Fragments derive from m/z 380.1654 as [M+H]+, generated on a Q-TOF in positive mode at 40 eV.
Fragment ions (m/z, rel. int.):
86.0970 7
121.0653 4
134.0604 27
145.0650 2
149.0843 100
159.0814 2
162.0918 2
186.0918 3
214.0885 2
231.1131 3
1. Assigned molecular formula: C18H25N3O4S
2. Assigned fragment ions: 149.0843 C9H11NO+, 134.0604 C8H8NO+, 86.0970 C5H12N+
3. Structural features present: methoxy; tertiary amine; sulfonamide; benzene ring; piperidine
4. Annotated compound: N-[2-(4-methoxyphenyl)-2-(piperidin-1-yl)ethyl]-1-(1,2-oxazol-3-yl)methanesulfonamide
5. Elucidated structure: COc1ccc(C(CNS(=O)(=O)Cc2ccon2)N2CCCCC2)cc1
